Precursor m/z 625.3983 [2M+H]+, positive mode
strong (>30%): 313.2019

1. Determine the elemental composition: C18H24N4O
2. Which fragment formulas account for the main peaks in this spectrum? 313.2019 C18H25N4O+
3. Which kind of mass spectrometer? Bruker timsTOF Pro 2
4. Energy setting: 20 eV
5. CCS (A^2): 257.1
